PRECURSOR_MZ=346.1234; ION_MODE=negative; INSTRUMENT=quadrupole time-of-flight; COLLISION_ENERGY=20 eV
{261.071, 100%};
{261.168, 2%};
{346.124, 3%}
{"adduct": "[M-H]-", "neutral_mass": "347.1304", "candidate_formulas": "C9H23ClFN7O2S (+0.1 ppm), C17H21N3O3S (+0.9 ppm), C12H19ClFN7O2 (+9.8 ppm), C12H25ClF2N3O2P (-9.9 ppm); 70 CHNOPSFCl formulas within 10 ppm", "formula": "C17H21N3O3S", "fragments": "261.071 C13H13N2O2S-", "groups": "aniline nitrogen, sulfonamide, urea, benzene ring", "smiles": "CCCNC(=O)NCc1ccccc1NS(=O)(=O)c1ccccc1", "name": "1-[(2-benzenesulfonamidophenyl)methyl]-3-propylurea"}
